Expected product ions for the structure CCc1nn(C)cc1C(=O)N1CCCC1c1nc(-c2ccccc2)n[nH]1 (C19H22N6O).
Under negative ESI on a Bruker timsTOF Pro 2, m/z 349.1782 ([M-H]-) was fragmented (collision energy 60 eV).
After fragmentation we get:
30-100%: 184.088 [C11H10N3-]
5-30%: 158.072 [C9H8N3-], 183.080, 196.088 [C12H10N3-]
0-5%: 102.035, 115.042, 116.050, 154.066, 194.071 [C12H8N3-]
